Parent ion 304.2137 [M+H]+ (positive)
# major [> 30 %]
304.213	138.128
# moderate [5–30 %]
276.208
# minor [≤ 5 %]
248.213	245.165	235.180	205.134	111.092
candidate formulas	C16H25N5O (+1.7 ppm), C16H33NS2 (+3.2 ppm), C15H29NO5 (+6.1 ppm); 8 CHNOPSFCl formulas within 10 ppm
formula	C16H25N5O
fragments	138.128 C9H16N+
smiles	O=C(C1NCCC2CCCCC21)N1CCCn2nncc2C1
instrument	Bruker timsTOF Pro 2
collision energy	20 eV
ccs	171.3
